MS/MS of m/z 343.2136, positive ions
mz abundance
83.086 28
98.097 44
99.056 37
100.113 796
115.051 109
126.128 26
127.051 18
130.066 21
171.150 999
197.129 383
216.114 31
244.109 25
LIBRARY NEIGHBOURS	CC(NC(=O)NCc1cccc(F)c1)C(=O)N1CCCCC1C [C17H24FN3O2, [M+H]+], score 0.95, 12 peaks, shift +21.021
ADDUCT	[M+H]+
FORMULA	C19H26N4O2
PRECURSOR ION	C19H27N4O2+
FRAGMENTS	197.129 C10H17N2O2+, 171.150 C9H19N2O+, 100.113 C6H14N+
SMILES	C1(C)CCCCN1C(=O)C(C)NC(=O)NCCc1cccc(C#N)c1
NAME	3-[2-(3-cyanophenyl)ethyl]-1-[1-(2-methylpiperidin-1-yl)-1-oxopropan-2-yl]urea
INSTRUMENT	Bruker timsTOF Pro 2
COLLISION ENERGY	20/40/60 eV combined
CCS	178.6
